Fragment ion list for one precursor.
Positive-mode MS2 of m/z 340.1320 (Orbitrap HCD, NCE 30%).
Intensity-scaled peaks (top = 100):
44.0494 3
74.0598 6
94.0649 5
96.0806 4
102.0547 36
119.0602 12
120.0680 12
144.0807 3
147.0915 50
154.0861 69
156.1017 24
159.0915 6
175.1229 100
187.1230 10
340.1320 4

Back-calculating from [M+H]+, 340.1320 - 1.0073 yields a neutral mass of 339.1247 Da.
Formula: C15H21N3O4S, -1.6 ppm, RDBE 7 (one of 28 candidates at 5 ppm).
Peak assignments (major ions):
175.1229 C11H15N2+, loss of C4H7NO4S
156.1017 C8H14NO2+, loss of C7H8N2O2S
154.0861 C8H12NO2+, loss of C7H10N2O2S
147.0915 C9H11N2+, loss of C6H11NO4S
120.0680 C7H8N2+, loss of C8H14NO4S
119.0602 C7H7N2+, loss of C8H15NO4S
102.0547 C4H8NO2+, loss of C11H14N2O2S
Fragment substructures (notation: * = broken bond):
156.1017 *C1CCN(CC(=O)OC)CC1
154.0861 *C1CCN(CC(=O)OC)CC1
What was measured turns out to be COC(=O)CN1CCC(N2c3ccccc3N(C)S2(=O)=O)CC1, i.e. C15H21N3O4S.
